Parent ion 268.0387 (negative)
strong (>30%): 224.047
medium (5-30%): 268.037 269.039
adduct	[M-H]-
neutral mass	269.0455
formula	C12H12ClNO4
fragments	224.047 C11H11ClNO2-
smiles	O=C(O)c1cc(NC(=O)C2CCCO2)ccc1Cl
name	2-chloro-5-[(2S)-oxolane-2-amido]benzoic acid
instrument	Bruker timsTOF Pro 2
collision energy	20 eV
ccs	167.4
